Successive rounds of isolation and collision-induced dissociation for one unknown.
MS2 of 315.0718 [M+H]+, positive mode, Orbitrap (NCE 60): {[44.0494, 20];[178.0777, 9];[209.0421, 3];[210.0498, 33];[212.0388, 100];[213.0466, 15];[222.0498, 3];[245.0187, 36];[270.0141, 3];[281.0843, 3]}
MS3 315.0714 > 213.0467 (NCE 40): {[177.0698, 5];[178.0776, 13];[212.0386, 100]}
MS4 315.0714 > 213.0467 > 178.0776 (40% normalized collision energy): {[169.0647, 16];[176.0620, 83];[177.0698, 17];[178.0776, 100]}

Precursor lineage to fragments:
C17H16ClN2S+ -(C3H6N2S)-> C14H10Cl+ -(Cl)-> C14H10+
formula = C17H15ClN2S
smiles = Clc1ccc2c(c1)C(C1=NCCN1)c1ccccc1CS2
